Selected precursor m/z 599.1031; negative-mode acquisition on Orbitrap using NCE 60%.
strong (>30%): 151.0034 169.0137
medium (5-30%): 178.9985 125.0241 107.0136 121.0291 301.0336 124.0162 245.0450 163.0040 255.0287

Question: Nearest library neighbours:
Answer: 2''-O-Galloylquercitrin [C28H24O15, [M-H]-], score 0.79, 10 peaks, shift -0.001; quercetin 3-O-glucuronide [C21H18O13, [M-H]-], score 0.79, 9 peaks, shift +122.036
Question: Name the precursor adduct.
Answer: [M-H]-
Question: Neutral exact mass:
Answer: 600.1115
Question: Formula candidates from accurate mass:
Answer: C17H32ClF3O15S (+0.2 ppm), C28H24O15 (-1.9 ppm), C36H19ClF6 (+4.0 ppm), C23H35Cl2F4O3PS2 (+4.2 ppm); 520 CHNOPSFCl formulas within 5 ppm
Question: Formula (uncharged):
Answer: C28H24O15
Question: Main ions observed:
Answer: 178.9985 C8H3O5-; 169.0137 C7H5O5-; 151.0034 C7H3O4-; 125.0241 C6H5O3-; 107.0136 C6H3O2-
Question: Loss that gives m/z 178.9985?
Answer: C20H20O10
Question: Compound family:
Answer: Flavonoids / Flavonoid glycosides
Question: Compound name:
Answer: 3''-Galloylquercitrin
Question: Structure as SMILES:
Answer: CC1OC(Oc2c(-c3ccc(O)c(O)c3)oc3cc(O)cc(O)c3c2=O)C(O)C(OC(=O)c2cc(O)c(O)c(O)c2)C1O
